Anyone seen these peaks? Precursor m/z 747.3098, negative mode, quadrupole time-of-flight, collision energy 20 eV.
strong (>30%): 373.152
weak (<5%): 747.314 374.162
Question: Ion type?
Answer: [2M-H]-
Question: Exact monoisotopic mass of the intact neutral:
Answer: 374.1590
Question: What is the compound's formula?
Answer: C18H22N4O5
Question: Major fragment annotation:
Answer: 373.152 C18H21N4O5-
